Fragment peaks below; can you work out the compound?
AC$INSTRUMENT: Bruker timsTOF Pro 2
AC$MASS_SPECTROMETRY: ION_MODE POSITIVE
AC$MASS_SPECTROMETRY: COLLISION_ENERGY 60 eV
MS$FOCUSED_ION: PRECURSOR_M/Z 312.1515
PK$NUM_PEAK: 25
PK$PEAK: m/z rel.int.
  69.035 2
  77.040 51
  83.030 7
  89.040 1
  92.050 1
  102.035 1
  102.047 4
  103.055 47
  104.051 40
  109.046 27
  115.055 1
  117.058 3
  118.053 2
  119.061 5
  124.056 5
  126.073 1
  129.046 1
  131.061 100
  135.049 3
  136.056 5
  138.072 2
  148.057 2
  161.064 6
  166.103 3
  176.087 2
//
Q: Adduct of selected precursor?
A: [M+H]+
Q: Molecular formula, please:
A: C18H18FN3O
Q: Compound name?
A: N-(5-fluoro-2-methylphenyl)-3-(1H-indazol-1-yl)-2-methylpropanamide
Q: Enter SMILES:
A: Cc1ccc(F)cc1NC(=O)C(C)Cn1ncc2ccccc21
